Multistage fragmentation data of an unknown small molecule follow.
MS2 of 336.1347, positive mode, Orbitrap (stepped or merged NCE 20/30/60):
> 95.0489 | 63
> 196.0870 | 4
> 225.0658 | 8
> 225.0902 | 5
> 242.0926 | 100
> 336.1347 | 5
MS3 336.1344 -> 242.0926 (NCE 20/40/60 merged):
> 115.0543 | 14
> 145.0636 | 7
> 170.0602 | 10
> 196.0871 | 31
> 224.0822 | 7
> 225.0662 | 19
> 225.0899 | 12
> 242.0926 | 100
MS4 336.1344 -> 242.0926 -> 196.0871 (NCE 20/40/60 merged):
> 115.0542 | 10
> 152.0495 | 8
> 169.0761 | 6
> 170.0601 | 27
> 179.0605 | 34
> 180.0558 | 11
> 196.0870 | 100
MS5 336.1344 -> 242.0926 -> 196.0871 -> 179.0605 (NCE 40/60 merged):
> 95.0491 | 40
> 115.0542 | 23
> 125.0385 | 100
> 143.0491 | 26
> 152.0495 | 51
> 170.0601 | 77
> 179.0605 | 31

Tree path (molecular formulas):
C19H18N3O3+ -(C6H6O)-> C13H12N3O2+ -(CH2O2)-> C12H10N3+ -(H3N)-> C12H7N2+
- Adduct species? [M+H]+
- Neutral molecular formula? C19H17N3O3
- Annotated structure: Cc1ccc(CNc2ncnc3ccc(-c4ccc(CO)o4)cc23)o1
